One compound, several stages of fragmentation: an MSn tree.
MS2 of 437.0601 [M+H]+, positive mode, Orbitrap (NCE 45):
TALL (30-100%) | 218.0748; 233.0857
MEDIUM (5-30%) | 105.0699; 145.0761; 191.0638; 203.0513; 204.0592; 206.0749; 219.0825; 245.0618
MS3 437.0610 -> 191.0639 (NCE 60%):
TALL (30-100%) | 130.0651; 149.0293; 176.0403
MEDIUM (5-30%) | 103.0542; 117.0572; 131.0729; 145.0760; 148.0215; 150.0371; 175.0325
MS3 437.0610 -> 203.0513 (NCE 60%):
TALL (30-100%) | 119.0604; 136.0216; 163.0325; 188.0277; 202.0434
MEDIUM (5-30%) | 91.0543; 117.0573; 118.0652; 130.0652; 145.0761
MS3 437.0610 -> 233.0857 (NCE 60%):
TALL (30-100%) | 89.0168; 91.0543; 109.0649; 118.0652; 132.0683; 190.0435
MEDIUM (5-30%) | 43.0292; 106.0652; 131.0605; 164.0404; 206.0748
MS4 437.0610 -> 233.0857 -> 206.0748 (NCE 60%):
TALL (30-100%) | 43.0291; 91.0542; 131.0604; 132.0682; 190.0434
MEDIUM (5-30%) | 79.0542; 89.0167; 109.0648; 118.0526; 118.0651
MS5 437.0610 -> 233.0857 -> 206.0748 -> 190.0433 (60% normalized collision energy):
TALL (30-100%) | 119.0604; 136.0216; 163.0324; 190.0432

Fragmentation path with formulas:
C19H19Cl2N4O2S+ -(C9H10Cl2NO2)-> C10H9N3S+
Which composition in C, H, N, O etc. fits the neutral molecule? C19H18Cl2N4O2S
Report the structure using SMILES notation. C(=O)(COc1ccc(Cl)cc1Cl)NCc1nnc(SC)n1-c1cccc(C)c1
